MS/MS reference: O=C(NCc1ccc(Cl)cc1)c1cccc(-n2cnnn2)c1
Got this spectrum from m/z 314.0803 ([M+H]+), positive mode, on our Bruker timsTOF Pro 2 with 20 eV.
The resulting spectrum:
small peaks (below 5%): [120.058]
mid-size peaks (5-30%): [314.083; 145.040; 119.061]
big peaks (above 30% of base peak): [125.016 [C7H6Cl+]]
Ion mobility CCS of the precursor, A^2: 186.8
